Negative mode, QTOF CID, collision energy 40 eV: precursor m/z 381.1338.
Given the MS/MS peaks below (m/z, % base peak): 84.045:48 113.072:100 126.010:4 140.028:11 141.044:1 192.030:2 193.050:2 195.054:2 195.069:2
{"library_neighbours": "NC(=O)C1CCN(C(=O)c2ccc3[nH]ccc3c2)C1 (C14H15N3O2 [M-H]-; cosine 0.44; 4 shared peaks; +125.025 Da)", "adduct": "[M+HCOO]-", "formula": "C16H21ClN4O2", "smiles": "CC(=O)NC1CN(C(=O)NC2CCN(c3ccc(Cl)cc3)C2)C1"}
